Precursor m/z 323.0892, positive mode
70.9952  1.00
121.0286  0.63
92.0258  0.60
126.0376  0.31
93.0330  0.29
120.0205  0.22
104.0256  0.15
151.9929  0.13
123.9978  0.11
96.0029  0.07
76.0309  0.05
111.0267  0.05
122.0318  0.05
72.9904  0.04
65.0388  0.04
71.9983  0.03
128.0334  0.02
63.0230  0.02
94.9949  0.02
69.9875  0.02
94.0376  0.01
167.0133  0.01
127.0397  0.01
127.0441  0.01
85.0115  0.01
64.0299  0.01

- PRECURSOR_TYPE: [M+H]+
- Predicted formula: C15H18N2O2S2
- Fragment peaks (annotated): 151.9929 C7H4O2S+; 126.0376 C6H8NS+; 123.9978 C6H4OS+; 104.0256 C7H4O+; 96.0029 C5H4S+
- Which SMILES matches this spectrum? CCc1nc(CN(C)C(=O)c2ccc(S(C)=O)cc2)cs1
- Instrument: Bruker timsTOF Pro 2
- Collision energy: 60 eV
- Collision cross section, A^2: 181.3
